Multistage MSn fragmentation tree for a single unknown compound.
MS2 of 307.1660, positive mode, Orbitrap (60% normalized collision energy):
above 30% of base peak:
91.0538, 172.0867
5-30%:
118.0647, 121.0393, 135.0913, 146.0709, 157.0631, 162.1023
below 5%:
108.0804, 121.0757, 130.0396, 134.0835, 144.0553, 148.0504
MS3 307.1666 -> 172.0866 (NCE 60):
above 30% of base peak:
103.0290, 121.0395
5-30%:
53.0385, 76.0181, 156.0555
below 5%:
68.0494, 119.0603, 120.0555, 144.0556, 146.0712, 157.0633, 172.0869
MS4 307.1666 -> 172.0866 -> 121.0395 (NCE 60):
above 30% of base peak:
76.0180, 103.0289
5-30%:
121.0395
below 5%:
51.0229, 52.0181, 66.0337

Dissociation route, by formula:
C17H19N6+ -(C7H9N3)-> C10H10N3+
Adduct	[M+H]+
Formula	C17H18N6
Smiles	N#Cc1ccnc(N2CCN(c3cc(C4CC4)ncn3)CC2)c1
